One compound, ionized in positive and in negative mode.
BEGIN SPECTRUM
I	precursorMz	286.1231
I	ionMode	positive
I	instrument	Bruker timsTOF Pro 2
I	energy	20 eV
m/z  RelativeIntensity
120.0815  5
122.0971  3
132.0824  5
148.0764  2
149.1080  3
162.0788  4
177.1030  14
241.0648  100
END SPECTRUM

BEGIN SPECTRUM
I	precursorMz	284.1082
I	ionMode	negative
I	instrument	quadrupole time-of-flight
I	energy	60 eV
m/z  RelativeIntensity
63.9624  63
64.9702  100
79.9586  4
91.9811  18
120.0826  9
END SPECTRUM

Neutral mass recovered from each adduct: 285.1158 from 286.1231 as [M+H]+; 285.1155 from 284.1082 as [M-H]-.
1. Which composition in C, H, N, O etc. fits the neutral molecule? C12H19N3O3S
2. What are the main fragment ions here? from the [M-H]- precursor, 120.0826 C8H10N-, 91.9811 CH2NO2S-, 79.9586 O3S-, 64.9702 HO2S-, 63.9624 O2S-
3. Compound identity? N-(2,6-dimethylphenyl)-2-[(dimethylsulfamoyl)amino]acetamide
4. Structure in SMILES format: Cc1cccc(C)c1NC(=O)CNS(=O)(=O)N(C)C
